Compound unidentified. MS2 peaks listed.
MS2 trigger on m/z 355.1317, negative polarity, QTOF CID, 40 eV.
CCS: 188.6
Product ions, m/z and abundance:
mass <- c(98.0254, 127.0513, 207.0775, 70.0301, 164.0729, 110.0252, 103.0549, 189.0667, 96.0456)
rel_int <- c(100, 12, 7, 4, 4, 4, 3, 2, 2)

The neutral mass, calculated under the [M-H]- assumption, is 355.1317 + 1.0073 = 356.1390 Da.
How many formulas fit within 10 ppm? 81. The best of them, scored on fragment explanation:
C16H21FN2O6 +1.7 ppm, 100%
C17H17FN6O2 -2.0 ppm, 100%
C12H20N8O3S +3.0 ppm, 100%
C19H20N2O5 +4.9 ppm, 100%
Rather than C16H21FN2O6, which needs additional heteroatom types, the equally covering C19H20N2O5 is selected (+4.9 ppm, RDBE 11).
Product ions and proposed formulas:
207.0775 C10H11N2O3-, loss of C9H8O2
164.0729 C9H10NO2-, loss of C10H9NO3
127.0513 C5H7N2O2-, loss of C14H12O3
110.0252 C5H4NO2-, loss of C14H15NO3
103.0549 C8H7-, loss of C11H12N2O5
98.0254 C4H4NO2-, loss of C15H15NO3
70.0301 C3H4NO-, loss of C16H15NO4
Annotated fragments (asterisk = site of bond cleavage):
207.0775 *NC(=O)C1CC(=O)N(Cc2ccco2)C1
127.0513 *NC(=O)C1CC(=O)N(*)C1
110.0252 *C(=O)C1CC(=O)N(*)C1
103.0549 *CC(*)c1ccccc1
Our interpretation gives 3-({1-[(furan-2-yl)methyl]-5-oxopyrrolidin-3-yl}formamido)-3-phenylpropanoic acid (C19H20N2O5): O=C(O)CC(NC(=O)C1CC(=O)N(Cc2ccco2)C1)c1ccccc1
